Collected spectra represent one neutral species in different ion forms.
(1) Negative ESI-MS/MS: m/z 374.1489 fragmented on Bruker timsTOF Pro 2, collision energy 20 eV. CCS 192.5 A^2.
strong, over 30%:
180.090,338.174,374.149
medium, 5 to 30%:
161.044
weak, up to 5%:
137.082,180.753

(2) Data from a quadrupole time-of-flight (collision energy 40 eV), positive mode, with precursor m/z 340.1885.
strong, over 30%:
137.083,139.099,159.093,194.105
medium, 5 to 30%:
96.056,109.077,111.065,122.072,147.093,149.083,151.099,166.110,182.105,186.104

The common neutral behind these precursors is 339.1795 from 374.1489 as [M+Cl]-, 339.1812 from 340.1885 as [M+H]+.
Question: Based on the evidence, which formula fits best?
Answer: C17H21N7O
Question: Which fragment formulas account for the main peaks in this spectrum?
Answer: from the [M+H]+ precursor, 194.105 C8H12N5O+; 159.093 C10H11N2+; 139.099 C6H11N4+; 137.083 C6H9N4+; 122.072 C6H8N3+
Question: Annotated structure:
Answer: Cc1nnc2n1CC(C(N)=O)N(CCc1nc3ccccc3n1C)C2
